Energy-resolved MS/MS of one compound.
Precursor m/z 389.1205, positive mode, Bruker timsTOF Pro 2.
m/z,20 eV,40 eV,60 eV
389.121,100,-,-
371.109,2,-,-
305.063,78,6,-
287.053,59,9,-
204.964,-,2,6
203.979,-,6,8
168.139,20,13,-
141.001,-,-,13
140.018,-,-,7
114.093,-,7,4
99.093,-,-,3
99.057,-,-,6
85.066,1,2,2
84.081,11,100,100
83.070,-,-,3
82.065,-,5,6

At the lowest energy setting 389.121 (C16H25N2O5S2+) is the base peak; at the highest, 84.081 (C5H10N+) is.
1. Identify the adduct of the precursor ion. [M+H]+
2. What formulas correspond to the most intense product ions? 305.063 C11H17N2O4S2+, 287.053 C11H15N2O3S2+, 168.139 C10H18NO+, 141.001 C6H5O2S+, 84.081 C5H10N+
3. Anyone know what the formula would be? C16H24N2O5S2
4. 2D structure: Cc1csc(C(=O)O)c1S(=O)(=O)NC1CCN(C(=O)C(C)(C)C)CC1
5. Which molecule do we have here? 3-{[1-(2,2-dimethylpropanoyl)piperidin-4-yl]sulfamoyl}-4-methylthiophene-2-carboxylic acid
